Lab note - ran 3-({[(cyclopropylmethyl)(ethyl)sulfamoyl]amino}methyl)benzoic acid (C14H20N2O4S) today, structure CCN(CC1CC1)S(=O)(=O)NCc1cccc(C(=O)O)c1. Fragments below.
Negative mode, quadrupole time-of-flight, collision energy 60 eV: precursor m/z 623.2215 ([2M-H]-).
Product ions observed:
104.050 15 C7H6N-
120.045 5 C7H6NO-
121.029 5 C7H5O2-
141.001 31
168.012 24 C7H6NO2S-
177.070 34 C6H13N2O2S-
212.002 100 C8H6NO4S-
267.117 5 C13H19N2O2S-
311.107 2 C14H19N2O4S-
CCS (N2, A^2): 235.1
